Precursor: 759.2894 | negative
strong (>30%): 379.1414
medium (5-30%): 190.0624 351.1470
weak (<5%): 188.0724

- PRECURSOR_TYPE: [2M-H]-
- Top-ranked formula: C20H20N4O4
- Fragmentation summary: 379.1414 C20H19N4O4-, 351.1470 C19H19N4O3-, 190.0624 C9H8N3O2-, 188.0724 C11H10NO2-
- How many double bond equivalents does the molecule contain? 13
- Putative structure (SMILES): CC1CCN(C(=O)c2ccc3c(=O)n(C)c(=O)n(C)c3n2)c2c(O)cccc21
- Instrument: Bruker timsTOF Pro 2
- Collision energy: 40 eV
- CCS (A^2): 257.0
